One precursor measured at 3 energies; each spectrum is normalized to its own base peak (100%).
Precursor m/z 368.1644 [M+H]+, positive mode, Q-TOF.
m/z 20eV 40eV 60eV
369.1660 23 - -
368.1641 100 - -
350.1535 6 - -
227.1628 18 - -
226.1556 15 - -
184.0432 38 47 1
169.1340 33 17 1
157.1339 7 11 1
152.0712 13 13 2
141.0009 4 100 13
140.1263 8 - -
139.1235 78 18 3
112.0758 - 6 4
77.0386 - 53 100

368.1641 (C17H26N3O4S+) dominates at low energy and 77.0386 (C6H5+) at high energy.
Question: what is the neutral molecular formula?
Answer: C17H25N3O4S
Question: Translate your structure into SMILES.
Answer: CCNC(=O)C1CCCN(C(=O)CN(C)S(=O)(=O)c2ccccc2)C1
